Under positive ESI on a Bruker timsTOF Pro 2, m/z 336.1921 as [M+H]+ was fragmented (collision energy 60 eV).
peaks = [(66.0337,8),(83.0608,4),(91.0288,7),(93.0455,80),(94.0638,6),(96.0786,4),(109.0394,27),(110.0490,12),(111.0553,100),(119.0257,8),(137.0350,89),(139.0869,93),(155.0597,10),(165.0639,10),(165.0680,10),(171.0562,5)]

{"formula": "C17H25N3O4", "precursor_ion": "C17H26N3O4+", "fragments": "139.0869 C7H11N2O+, 137.0350 C6H5N2O2+, 111.0553 C5H7N2O+, 109.0394 C5H5N2O+, 93.0455 C5H5N2+", "rdbe": "7", "groups": "urea; pyridine", "smiles": "CCn1cccc(NC(=O)NC2CCOC3(CCOCC3)C2)c1=O"}
